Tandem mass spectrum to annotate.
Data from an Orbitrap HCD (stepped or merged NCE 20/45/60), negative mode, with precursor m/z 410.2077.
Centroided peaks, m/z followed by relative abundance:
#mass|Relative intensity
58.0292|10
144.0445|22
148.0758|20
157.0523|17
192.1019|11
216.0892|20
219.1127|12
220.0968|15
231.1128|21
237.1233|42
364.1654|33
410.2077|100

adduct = [M-H]-
formula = C23H29N3O4
groups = ester; amide; methoxy; benzene ring; indole
smiles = CCOC(=O)c1c(C)[nH]c(CCC(=O)NCCc2c[nH]c3ccc(OC)cc23)c1C
name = ETHYL 5-(2-{[2-(5-METHOXY-1H-INDOL-3-YL)ETHYL]CARBAMOYL}ETHYL)-2,4-DIMETHYL-1H-PYRROLE-3-CARBOXYLATE
